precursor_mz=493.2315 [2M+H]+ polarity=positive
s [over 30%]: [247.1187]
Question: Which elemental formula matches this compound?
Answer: C12H14N4O2
Question: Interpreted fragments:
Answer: 247.1187 C12H15N4O2+
Question: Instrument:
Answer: Bruker timsTOF Pro 2
Question: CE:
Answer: 20 eV
Question: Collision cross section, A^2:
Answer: 224.0
